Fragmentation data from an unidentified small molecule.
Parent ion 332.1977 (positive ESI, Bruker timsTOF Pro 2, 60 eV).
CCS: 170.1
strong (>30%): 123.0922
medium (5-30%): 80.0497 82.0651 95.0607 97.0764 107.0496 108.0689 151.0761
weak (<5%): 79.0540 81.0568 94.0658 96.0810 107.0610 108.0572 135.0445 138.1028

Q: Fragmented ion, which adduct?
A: [M+H]+
Q: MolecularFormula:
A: C18H25N3O3
Q: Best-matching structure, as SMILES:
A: COc1ccc(CCC(=O)NC(C)c2cnn(C)c2C)cc1OC
